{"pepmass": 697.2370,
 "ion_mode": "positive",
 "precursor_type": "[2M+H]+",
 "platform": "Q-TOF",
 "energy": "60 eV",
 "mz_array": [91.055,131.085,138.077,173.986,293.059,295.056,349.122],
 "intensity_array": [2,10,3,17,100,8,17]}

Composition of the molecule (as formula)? C17H20N2O4S. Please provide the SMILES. N1(C(=O)c2coc(S(N)(=O)=O)c2)CCc2cc(C(C)(C)C)ccc21.
